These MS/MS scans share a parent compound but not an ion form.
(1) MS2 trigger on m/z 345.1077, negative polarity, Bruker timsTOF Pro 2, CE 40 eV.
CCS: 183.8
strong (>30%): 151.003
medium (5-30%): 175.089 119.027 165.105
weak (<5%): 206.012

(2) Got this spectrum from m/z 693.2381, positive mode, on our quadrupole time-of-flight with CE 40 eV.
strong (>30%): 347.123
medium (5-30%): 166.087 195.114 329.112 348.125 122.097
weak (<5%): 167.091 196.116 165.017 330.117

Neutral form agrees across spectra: 346.1150 from 345.1077 as [M-H]-, 346.1154 from 693.2381 as [2M+H]+.
formula: C18H19FN2O2S
fragments: from the [2M+H]+ precursor, 347.123 C18H20FN2O2S+; 329.112 C18H18FN2OS+
smiles: O=C(NCc1cc2cc(F)ccc2s1)N1CC2CC3CC2C1C3O
